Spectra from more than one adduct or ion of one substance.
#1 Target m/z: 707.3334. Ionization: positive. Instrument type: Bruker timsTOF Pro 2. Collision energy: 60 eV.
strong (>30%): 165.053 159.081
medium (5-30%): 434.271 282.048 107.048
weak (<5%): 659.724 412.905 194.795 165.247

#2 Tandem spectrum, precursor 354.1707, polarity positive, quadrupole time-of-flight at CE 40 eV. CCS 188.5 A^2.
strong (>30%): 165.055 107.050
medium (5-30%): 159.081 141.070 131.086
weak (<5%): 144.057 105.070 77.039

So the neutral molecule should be 353.1631 from 707.3334 as [2M+H]+; 353.1634 from 354.1707 as [M+H]+.
1. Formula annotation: C21H23NO4
2. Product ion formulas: from the [M+H]+ precursor, 165.055 C9H9O3+; 159.081 C11H11O+; 141.070 C11H9+; 131.086 C10H11+; 107.050 C7H7O+
3. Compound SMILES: Cc1ccccc1C1CC1C(=O)N(C)Cc1ccc(OCC(=O)O)cc1
4. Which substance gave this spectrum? rac-2-[4-({N-methyl-1-[(1R,2R)-2-(2-methylphenyl)cyclopropyl]formamido}methyl)phenoxy]acetic acid
